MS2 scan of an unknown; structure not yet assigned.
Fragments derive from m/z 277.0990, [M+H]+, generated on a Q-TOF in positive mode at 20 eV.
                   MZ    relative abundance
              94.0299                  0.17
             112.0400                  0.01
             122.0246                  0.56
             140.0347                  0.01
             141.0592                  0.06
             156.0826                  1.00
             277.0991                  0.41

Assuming [M+H]+, subtracting the adduct gives 277.0990 - 1.0073 = 276.0917 Da for the neutral.
Formula: C14H13FN2O3, +2.5 ppm, RDBE 9 (one of 38 candidates at 10 ppm).
Annotated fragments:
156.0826 C8H11FNO+, loss of C6H3NO2
141.0592 C7H8FNO+, loss of C7H6NO2
For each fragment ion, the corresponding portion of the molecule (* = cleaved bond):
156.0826 *N(C)c1ccc(OC)c(F)c1
Taken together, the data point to COc1ccc(N(C)C(=O)c2ncccc2O)cc1F (C14H13FN2O3).
